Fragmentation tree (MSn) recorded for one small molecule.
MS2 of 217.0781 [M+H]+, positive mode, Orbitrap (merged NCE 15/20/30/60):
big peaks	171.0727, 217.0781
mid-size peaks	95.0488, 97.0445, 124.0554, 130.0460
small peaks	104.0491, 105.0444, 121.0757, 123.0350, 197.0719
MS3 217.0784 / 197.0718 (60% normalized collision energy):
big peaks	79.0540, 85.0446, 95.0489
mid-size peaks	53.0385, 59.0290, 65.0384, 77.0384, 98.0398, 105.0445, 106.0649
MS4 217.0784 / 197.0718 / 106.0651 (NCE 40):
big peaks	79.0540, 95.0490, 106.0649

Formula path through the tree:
C9H11F2N2O2+, minus FH gives C9H10FN2O2+, minus C2H2FNO2 gives C7H8N+
{"formula": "C9H10F2N2O2", "smiles": "O=C(O)Cn1nc(C(F)F)c2c1CCC2"}
